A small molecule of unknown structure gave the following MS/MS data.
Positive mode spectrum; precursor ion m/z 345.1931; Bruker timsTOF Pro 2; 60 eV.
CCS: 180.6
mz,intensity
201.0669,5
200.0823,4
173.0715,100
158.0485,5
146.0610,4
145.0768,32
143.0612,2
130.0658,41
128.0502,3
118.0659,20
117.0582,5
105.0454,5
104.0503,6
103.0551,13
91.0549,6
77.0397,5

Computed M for [M+H]+: 345.1931 - 1.0073 = 344.1858
42 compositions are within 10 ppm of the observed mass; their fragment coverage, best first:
C18H24N4O3 +2.9 ppm, 96%
C13H22F2N8O -7.7 ppm, 95%
C23H24N2O -8.8 ppm, 95%
m/z 201.0669 is explained by C18H24N4O3 as C11H9N2O2+; no subformula of C23H24N2O matches it.
Selected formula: C18H24N4O3 (error +2.9 ppm, RDBE 9).
Identify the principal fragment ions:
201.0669 C11H9N2O2+, loss of C7H16N2O
173.0715 C10H9N2O+, loss of C8H16N2O2
158.0485 C9H6N2O+, loss of C9H19N2O2
145.0768 C9H9N2+, loss of C9H16N2O3
130.0658 C9H8N+, loss of C9H17N3O3
118.0659 C8H8N+, loss of C10H17N3O3
105.0454 C6H5N2+, loss of C12H20N2O3
104.0503 C7H6N+, loss of C11H19N3O3
77.0397 C6H5+, loss of C12H20N4O3; phenyl
Fragment-to-structure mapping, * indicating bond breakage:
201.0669 *C(=O)c1cccc(-n2c(C)c[nH]c2=O)c1
173.0715 *c1cccc(-n2c(C)c[nH]c2=O)c1
158.0485 *c1cccc(-n2c(*)c[nH]c2=O)c1
77.0397 *c1cccc(*)c1
Which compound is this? 1-{3-[4-(2-hydroxypropyl)piperazine-1-carbonyl]phenyl}-5-methyl-2,3-dihydro-1H-imidazol-2-one, C18H24N4O3, SMILES Cc1c[nH]c(=O)n1-c1cccc(C(=O)N2CCN(CC(C)O)CC2)c1.
